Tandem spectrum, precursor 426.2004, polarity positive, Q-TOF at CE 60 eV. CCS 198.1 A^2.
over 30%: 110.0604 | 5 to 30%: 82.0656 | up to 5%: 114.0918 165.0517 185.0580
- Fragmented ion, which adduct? [M+H]+
- Which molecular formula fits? C21H26F3N3O3
- Peak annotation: 114.0918 C6H12NO+, 110.0604 C6H8NO+, 82.0656 C5H8N+
- SMILES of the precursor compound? O=C1CC(NC(=O)C2(c3cccc(C(F)(F)F)c3)CC2)CN1CCN1CCOCC1
- Compound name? N-{1-[2-(morpholin-4-yl)ethyl]-5-oxopyrrolidin-3-yl}-1-[3-(trifluoromethyl)phenyl]cyclopropane-1-carboxamide
